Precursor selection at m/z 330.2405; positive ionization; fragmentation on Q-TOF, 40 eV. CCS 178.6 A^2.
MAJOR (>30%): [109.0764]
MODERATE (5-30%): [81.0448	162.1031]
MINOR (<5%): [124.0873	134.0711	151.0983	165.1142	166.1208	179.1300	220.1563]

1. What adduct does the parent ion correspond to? [M+H]+
2. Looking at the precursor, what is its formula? C17H28N7+
3. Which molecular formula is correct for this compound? C17H27N7
4. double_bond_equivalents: 8
5. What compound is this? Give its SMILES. CCn1cc(CN2CCCN(c3ccnc(N(C)C)n3)CC2)cn1
